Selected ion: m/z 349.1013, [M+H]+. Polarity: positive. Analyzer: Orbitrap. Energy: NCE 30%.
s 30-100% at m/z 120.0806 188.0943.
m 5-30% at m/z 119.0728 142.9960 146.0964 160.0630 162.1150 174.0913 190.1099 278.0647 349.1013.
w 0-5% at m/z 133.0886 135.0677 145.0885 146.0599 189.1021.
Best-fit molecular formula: C17H17FN2O3S. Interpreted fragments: 190.1099 C11H14N2O+, 188.0943 C11H12N2O+, 174.0913 C11H12NO+, 120.0806 C8H10N+, 119.0728 C8H9N+. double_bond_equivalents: 10. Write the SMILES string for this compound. Cc1ccc(N2CCC(NS(=O)(=O)c3cccc(F)c3)C2=O)cc1. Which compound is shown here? 3-FLUORO-N-[1-(4-METHYLPHENYL)-2-OXOPYRROLIDIN-3-YL]BENZENE-1-SULFONAMIDE.
